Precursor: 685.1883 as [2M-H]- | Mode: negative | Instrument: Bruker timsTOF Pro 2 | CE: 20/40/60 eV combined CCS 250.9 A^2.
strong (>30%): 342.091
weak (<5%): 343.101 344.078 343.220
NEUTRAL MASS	343.0975
FORMULA	C19H18ClNO3
FRAGMENTS	342.091 C19H17ClNO3-
